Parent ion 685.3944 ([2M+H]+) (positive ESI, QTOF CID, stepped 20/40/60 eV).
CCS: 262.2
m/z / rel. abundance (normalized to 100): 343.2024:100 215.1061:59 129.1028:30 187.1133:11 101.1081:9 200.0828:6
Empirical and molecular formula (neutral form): C20H26N2O3
Annotated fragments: 343.2024 C20H27N2O3+; 215.1061 C14H15O2+; 187.1133 C13H15O+; 129.1028 C6H13N2O+; 101.1081 C5H13N2+
Equivalents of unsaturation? 9
Translate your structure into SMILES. Cc1cc2c(cc1C)C1(CCO2)CC1C(=O)N1CCCN(C)C(=O)C1
